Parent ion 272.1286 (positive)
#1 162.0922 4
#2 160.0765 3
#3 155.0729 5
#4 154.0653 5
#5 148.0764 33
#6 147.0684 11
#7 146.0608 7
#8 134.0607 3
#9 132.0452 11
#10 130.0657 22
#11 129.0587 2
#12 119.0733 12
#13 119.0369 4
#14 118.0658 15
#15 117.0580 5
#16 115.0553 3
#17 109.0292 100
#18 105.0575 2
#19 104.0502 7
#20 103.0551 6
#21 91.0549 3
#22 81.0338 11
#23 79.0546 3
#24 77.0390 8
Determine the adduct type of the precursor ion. [M+H]+
So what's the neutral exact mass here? 271.1208
Which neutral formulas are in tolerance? C8H19ClFN5O2 (+0.7 ppm), C16H17NO3 (+1.8 ppm), C13H18FNO4 (-2.4 ppm), C8H22ClN5OS (-7.5 ppm); 21 CHNOPSFCl formulas within 10 ppm
Assigned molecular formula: C16H17NO3
Identify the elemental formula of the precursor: C16H18NO3+
Write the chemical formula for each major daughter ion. 148.0764 C9H10NO+, 130.0657 C9H8N+, 119.0733 C8H9N+, 118.0658 C8H8N+, 109.0292 C6H5O2+
Give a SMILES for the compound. COc1ccc2c(c1)CCCN2C(=O)c1occc1C
Instrument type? Bruker timsTOF Pro 2
CE: 60 eV
Collision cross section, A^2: 160.2
